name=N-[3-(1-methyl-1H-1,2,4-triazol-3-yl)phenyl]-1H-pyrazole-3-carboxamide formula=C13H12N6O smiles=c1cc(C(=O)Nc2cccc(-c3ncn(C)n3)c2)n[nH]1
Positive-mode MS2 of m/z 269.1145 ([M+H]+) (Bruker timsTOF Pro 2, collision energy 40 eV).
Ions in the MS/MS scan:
m/z  Rel. Int.  ion
95.024  100  C4H3N2O+
119.061  5
134.072  8
158.072  4  C9H8N3+
175.098  59  C9H11N4+
Ion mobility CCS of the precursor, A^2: 166.1
